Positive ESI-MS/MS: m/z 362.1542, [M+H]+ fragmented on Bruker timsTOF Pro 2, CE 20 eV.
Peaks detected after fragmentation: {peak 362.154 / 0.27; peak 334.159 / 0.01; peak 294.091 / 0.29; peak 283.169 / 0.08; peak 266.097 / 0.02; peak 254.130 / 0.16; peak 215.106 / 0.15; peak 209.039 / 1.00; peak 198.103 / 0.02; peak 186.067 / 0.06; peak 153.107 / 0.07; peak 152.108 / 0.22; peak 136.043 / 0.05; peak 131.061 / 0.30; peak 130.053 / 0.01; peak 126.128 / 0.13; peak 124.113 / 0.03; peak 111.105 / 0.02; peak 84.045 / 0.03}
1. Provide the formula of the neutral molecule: C18H23N3O3S
2. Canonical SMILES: CS(=O)(=O)N(CC(=O)N(C1CCCC1)C1CC1)c1ccc(C#N)cc1
3. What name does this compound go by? 2-[N-(4-cyanophenyl)methanesulfonamido]-N-cyclopentyl-N-cyclopropylacetamide
